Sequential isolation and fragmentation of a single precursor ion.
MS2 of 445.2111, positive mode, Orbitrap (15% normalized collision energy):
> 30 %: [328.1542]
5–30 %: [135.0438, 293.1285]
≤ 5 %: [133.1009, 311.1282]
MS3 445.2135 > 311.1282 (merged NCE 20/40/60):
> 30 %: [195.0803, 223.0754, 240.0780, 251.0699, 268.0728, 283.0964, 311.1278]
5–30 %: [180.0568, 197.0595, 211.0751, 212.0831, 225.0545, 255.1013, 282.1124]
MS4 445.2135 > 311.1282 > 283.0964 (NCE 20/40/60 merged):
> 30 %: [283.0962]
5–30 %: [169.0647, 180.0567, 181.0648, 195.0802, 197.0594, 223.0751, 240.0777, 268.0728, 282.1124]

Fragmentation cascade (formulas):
C27H29N2O4+ -(C8H10N2)-> C19H19O4+ -(C2H4)-> C17H15O4+
1. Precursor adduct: [M+H]+
2. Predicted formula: C27H28N2O4
3. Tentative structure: CCOc1ccc(C(CNC(=O)c2cccc(OC)c2)c2c[nH]c3ccccc23)cc1OC
